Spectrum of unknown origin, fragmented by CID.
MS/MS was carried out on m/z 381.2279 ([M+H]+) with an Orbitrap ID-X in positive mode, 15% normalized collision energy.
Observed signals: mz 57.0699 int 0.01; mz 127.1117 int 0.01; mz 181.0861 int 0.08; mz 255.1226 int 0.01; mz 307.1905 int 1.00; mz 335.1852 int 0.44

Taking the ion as [M+H]+, the neutral mass is 381.2279 - 1.0073 = 380.2206 Da.
Candidates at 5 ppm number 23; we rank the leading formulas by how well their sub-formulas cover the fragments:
C21H32O6 +1.9 ppm, 100%
C14H32N6O4S +0.1 ppm, 95%
C17H28F4N4O +1.8 ppm, 95%
Taking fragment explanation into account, C21H32O6 ranks highest (+1.9 ppm; RDBE 6).
Consistent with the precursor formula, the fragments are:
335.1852 C19H27O5+, loss of ethanol (C2H6O)
307.1905 C18H27O4+, loss of C3H6O2 (methyl acetate or propionic acid)
181.0861 C10H13O3+, loss of C11H20O3
Explained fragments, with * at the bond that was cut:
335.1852 *C(=O)Cc1c(C(=O)CCCCCCC)cc(OC)c(OC)c1OC
307.1905 *Cc1c(C(=O)CCCCCCC)cc(OC)c(OC)c1OC
181.0861 *Cc1c(*)cc(OC)c(OC)c1OC
With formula C21H32O6, the structure that explains the spectrum is CCCCCCCC(=O)c1cc(OC)c(OC)c(OC)c1CC(=O)OCC.
Caveat: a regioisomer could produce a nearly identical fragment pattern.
